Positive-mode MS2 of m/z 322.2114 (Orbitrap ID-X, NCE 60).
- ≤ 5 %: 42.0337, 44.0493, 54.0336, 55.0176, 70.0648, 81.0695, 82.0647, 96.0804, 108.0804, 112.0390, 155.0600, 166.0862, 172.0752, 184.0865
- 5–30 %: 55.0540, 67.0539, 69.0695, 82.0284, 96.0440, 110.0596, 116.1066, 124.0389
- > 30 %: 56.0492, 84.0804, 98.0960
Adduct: [M+H]+
Neutral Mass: 321.2052
Precursor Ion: C17H28N3O3+
Fragments: 124.0389 C6H6NO2+; 116.1066 C6H14NO+; 98.0960 C6H12N+; 84.0804 C5H10N+; 82.0284 C4H4NO+; 67.0539 C5H7+; 56.0492 C3H6N+; 55.0540 C4H7+
Diagnostic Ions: 84.0804 = tetrahydropyridinium (piperidine type)
Formula: C17H27N3O3
Rdbe: 6
Groups: amide; tertiary amine; piperidine; pyrrolidine
Smiles: Cc1cc(CC(=O)N2CCC(OCCN3CCCC3)CC2)on1
Name: 2-(3-methyl-1,2-oxazol-5-yl)-1-{4-[2-(pyrrolidin-1-yl)ethoxy]piperidin-1-yl}ethan-1-one
